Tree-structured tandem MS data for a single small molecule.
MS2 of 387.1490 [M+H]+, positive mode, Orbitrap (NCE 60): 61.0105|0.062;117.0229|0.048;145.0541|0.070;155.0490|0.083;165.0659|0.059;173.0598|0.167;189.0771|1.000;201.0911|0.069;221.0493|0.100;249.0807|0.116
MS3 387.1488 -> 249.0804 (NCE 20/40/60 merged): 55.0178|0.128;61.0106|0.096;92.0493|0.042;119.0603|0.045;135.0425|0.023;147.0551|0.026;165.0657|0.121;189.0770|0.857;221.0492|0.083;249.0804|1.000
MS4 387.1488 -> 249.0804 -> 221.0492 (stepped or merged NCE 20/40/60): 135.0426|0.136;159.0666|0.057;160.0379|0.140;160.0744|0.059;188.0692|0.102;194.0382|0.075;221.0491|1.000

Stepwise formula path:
C19H23N4O3S+ -(C8H10O2)-> C11H13N4OS+ -(C2H4)-> C9H9N4OS+
1. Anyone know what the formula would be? C19H22N4O3S
2. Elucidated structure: CCOc1cc(C2C3=C(CCCC3=O)Nc3nc(SCC)nn32)ccc1O
3. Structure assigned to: 9-(3-ethoxy-4-hydroxyphenyl)-2-(ethylsulfanyl)-5,6,7,9-tetrahydro[1,2,4]triazolo[5,1-b]quinazolin-8(4H)-one
